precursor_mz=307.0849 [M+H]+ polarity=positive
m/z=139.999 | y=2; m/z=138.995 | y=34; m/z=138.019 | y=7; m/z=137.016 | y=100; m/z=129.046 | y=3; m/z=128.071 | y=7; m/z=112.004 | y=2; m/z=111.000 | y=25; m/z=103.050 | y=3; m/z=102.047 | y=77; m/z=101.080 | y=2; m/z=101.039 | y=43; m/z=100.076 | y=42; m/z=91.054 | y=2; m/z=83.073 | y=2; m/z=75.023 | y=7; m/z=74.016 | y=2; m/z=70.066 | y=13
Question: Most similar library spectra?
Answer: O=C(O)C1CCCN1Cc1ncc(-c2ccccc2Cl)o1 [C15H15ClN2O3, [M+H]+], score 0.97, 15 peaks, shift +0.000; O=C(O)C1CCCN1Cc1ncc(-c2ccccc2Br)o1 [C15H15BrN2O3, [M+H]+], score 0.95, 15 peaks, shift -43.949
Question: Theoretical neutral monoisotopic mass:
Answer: 306.0771
Question: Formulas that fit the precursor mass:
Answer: C15H15ClN2O3 (+1.6 ppm), C14H15N2O4P (+2.2 ppm), C10H16Cl2N6O (+4.4 ppm), C14H12F2N4S (+8.3 ppm), C10H12F6N2O2 (-8.7 ppm); 67 CHNOPSFCl formulas within 10 ppm
Question: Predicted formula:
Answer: C15H15ClN2O3
Question: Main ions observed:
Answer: 128.071 C6H10NO2+; 111.000 C6H4Cl+; 100.076 C5H10NO+; 75.023 C6H3+; 70.066 C4H8N+
Question: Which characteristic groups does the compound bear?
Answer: carboxylic acid, tertiary amine, benzene ring, pyrrolidine, aryl chloride
Question: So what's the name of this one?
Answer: (2R)-1-{[5-(3-chlorophenyl)-1,3-oxazol-2-yl]methyl}pyrrolidine-2-carboxylic acid
Question: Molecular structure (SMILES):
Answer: O=C(O)C1CCCN1Cc1ncc(-c2cccc(Cl)c2)o1
Question: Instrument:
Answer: Bruker timsTOF Pro 2
Question: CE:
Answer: 60 eV
Question: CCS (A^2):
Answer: 174.0
